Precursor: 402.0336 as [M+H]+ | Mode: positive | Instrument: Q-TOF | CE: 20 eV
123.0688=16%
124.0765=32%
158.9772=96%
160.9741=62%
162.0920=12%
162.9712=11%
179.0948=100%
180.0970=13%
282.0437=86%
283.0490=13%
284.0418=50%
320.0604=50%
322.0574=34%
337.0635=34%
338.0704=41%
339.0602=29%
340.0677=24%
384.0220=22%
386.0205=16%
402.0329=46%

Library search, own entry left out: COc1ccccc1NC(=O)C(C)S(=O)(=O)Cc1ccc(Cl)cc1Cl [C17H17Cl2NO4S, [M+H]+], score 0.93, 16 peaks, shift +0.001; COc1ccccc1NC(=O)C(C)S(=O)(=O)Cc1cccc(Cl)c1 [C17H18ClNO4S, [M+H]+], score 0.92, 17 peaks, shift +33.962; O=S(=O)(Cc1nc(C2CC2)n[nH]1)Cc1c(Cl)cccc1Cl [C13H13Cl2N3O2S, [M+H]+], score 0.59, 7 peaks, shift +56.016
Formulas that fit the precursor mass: C13H12FN5O5S2 (-0.2 ppm), C17H17Cl2NO4S (+2.0 ppm), C12H17ClNO10P (-3.8 ppm), C10H13F6N3O3S2 (-9.8 ppm); 224 CHNOPSFCl formulas within 10 ppm
Candidate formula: C17H17Cl2NO4S
Which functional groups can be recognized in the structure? amide; sulfone; methoxy; benzene ring; aryl chloride
Annotated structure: COc1ccccc1NC(=O)C(C)S(=O)(=O)Cc1ccc(Cl)c(Cl)c1
Compound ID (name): 2-[(3,4-dichlorophenyl)methanesulfonyl]-N-(2-methoxyphenyl)propanamide
